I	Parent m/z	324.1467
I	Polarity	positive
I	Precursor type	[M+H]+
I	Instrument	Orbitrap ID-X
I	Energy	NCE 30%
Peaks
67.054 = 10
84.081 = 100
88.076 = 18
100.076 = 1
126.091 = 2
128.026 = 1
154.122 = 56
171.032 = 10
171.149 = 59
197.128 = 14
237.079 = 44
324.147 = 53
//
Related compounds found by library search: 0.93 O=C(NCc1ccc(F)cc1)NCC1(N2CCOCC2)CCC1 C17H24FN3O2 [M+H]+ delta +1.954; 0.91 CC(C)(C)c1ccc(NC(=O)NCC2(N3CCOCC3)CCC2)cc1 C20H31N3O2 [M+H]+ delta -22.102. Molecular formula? C16H22ClN3O2. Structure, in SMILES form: O=C(NCC1(N2CCOCC2)CCC1)Nc1ccccc1Cl.
